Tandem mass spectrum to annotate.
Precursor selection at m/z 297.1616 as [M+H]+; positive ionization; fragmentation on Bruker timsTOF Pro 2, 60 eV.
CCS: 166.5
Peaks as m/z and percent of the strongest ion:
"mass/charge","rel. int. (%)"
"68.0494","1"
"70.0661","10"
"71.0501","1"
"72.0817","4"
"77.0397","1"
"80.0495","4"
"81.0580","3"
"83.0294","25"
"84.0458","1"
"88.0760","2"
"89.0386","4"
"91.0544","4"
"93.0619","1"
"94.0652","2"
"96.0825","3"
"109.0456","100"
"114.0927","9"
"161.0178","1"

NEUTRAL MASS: 296.1536
PRECURSOR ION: C15H22FN2O3+
FRAGMENTS: 114.0927 C6H12NO+, 109.0456 C7H6F+, 70.0661 C4H8N+
DIAGNOSTIC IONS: 109.0456 = fluorobenzyl; 91.0544 = benzyl/tropylium
FORMULA: C15H21FN2O3
RDBE: 6
GROUPS: methoxy, urea, benzene ring, morpholine, aryl fluoride
SMILES: COCC1CN(C(=O)NCc2cccc(F)c2)CC(C)O1
NAME: N-[(3-fluorophenyl)methyl]-2-(methoxymethyl)-6-methylmorpholine-4-carboxamide
